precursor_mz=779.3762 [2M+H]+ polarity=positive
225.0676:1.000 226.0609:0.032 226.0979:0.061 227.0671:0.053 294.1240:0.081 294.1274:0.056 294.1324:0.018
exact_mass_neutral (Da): 389.1852. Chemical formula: C22H23N5O2. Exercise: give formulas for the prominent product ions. 294.1240 C17H16N3O2+; 226.0979 C13H12N3O+; 225.0676 C13H9N2O2+. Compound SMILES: Cc1n[nH]c(C)c1C1CCCN1C(=O)c1cccc(NC(=O)c2cccnc2)c1. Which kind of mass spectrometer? Bruker timsTOF Pro 2. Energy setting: 60 eV.
